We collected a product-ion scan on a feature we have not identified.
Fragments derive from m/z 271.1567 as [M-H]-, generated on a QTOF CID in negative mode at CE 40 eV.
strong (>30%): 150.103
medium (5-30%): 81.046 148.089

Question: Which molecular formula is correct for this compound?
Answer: C15H20N4O
Question: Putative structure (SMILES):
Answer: CCc1[nH]ccc1C(=O)N1CCCC(c2ccn[nH]2)C1
